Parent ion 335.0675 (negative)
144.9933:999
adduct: [M-H]-
formula: C16H14F2N2O2S
fragments: 144.9933 C6H3F2S-
groups: amide, thioether, benzene ring, aryl fluoride
smiles: O=C(N)c1cccc(NC(=O)CCSc2ccc(F)c(F)c2)c1
instrument: Bruker timsTOF Pro 2
collision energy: 40 eV
ccs: 182.8
